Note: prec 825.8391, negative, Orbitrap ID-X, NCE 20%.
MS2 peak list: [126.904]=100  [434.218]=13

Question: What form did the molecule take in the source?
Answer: [M+Cl]-
Question: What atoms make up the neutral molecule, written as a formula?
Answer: C18H24I3N3O8
